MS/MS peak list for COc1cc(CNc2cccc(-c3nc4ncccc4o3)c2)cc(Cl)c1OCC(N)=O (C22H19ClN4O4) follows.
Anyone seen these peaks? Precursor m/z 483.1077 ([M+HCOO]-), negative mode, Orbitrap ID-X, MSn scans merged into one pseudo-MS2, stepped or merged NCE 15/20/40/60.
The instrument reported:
44.998	100
117.046	5
210.067	15	C12H8N3O-
377.081	3	C20H14ClN4O2-
380.080	2	C20H15ClN3O3-
437.103	3	C22H18ClN4O4-
